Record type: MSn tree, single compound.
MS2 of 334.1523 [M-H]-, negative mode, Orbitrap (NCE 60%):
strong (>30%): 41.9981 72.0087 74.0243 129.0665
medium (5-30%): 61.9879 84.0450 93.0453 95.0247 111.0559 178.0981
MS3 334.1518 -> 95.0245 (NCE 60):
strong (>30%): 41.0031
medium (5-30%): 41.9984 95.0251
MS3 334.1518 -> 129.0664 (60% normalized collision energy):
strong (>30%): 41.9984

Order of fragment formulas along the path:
C15H20N5O4- -(C11H17N3O3)-> C4H3N2O-
C15H20N5O4- -(C10H11N3O2)-> C5H9N2O2-
- Chemical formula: C15H21N5O4
- Putative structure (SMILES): NC(=O)C1CN(C(=O)Nc2ccc(N3CCOCC3)nc2)CCO1
